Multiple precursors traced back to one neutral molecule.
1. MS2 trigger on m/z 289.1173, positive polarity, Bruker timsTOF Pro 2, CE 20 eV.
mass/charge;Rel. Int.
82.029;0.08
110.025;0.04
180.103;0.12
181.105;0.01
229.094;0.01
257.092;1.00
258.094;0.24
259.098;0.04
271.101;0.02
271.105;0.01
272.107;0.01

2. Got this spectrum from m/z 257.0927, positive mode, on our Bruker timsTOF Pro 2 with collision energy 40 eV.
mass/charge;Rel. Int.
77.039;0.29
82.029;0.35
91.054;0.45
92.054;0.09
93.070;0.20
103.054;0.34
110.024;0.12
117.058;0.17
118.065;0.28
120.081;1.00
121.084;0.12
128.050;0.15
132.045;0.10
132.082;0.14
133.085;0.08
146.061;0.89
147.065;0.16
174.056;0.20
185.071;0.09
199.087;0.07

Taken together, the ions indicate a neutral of 288.1100 from 289.1173 as [M+H]+; 288.1116 from 257.0927 as [M+H-CH3OH]+.
1. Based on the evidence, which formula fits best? C15H16N2O4
2. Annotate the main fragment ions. from the [M+H-CH3OH]+ precursor, 146.061 C9H8NO+; 120.081 C8H10N+; 103.054 C8H7+; 82.029 C4H4NO+; 77.039 C6H5+
3. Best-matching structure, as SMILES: COC(=O)c1cc(NC(=O)Cc2ccon2)cc(C)c1C
